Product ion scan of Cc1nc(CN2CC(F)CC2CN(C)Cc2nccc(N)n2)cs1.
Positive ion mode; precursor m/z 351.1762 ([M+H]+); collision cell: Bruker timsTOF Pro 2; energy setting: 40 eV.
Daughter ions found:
- major: 112.0223 [C5H6NS+] / 213.0864 [C10H14FN2S+]
- moderate: 70.9959
- minor: 193.0803 [C10H13N2S+] / 209.1209 [C10H14FN4+]
CCS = 177.2
